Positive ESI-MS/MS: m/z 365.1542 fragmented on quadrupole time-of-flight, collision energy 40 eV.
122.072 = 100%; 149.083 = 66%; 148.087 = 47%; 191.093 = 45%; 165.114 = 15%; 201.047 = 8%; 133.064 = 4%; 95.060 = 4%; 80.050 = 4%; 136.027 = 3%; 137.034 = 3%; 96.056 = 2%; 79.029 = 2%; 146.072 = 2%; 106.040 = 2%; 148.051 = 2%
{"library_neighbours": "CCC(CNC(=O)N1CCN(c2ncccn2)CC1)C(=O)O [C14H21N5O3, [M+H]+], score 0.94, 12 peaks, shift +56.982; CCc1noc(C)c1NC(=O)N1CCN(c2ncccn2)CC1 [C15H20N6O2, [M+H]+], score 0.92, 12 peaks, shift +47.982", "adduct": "[M+H]+", "neutral_mass": "364.1459", "formula": "C16H18F2N6O2", "fragments": "149.083 C7H9N4+, 148.087 C8H10N3+, 122.072 C6H8N3+", "smiles": "O=C(Nc1cccnc1OCC(F)F)N1CCN(c2ncccn2)CC1", "name": "N-[2-(2,2-difluoroethoxy)pyridin-3-yl]-4-(pyrimidin-2-yl)piperazine-1-carboxamide"}
